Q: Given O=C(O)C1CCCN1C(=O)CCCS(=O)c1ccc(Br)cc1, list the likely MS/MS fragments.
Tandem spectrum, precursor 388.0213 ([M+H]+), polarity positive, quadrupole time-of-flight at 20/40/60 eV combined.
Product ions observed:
# tall [30-100%]
184.097 [C9H14NO3+]
# medium [5-30%]
70.065 [C4H8N+] / 114.055 [C5H8NO2+]
# short [0-5%]
116.071 [C5H10NO2+] / 272.959 [C10H10BrO2S+] / 388.020 [C15H19BrNO4S+]
